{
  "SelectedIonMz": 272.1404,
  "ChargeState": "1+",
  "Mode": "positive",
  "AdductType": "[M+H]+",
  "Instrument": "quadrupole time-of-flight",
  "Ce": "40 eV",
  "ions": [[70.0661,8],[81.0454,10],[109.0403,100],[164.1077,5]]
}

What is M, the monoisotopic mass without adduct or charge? 271.1321. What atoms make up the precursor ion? C15H18N3O2+. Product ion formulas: 164.1077 C10H14NO+; 109.0403 C5H5N2O+; 81.0454 C4H5N2+; 70.0661 C4H8N+. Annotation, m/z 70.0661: C4H8N+. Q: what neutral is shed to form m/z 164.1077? C5H4N2O. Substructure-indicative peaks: 70.0661 = pyrrolinium (proline/pyrrolidine immonium). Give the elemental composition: C15H17N3O2. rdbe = 9. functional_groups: amide, benzene ring, pyrrolidine, imidazole. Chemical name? 2-methyl-4-[(3S)-3-phenoxypyrrolidine-1-carbonyl]-1H-imidazole. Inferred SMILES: Cc1nc(C(=O)N2CCC(Oc3ccccc3)C2)c[nH]1.
